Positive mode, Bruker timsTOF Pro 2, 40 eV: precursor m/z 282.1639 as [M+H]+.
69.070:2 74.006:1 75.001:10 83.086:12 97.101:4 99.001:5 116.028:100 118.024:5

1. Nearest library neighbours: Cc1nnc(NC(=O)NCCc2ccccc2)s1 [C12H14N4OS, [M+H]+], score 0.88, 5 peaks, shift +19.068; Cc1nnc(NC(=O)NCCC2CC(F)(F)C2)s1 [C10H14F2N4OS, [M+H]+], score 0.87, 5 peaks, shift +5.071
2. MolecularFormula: C14H23N3OS
3. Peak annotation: 116.028 C3H6N3S+; 99.001 C3H3N2S+; 97.101 C7H13+; 83.086 C6H11+
4. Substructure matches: amide
5. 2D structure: C(=O)(Nc1nnc(C)s1)C1CCC(CCCC)CC1
